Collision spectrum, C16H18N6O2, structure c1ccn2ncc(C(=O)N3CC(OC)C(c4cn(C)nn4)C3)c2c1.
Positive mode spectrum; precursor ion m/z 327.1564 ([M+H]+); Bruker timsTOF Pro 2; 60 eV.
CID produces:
78.0344 2 C5H4N+
90.0343 27 C6H4N+
117.0450 35 C7H5N2+
145.0399 100 C8H5N2O+
Ion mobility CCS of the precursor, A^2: 174.6
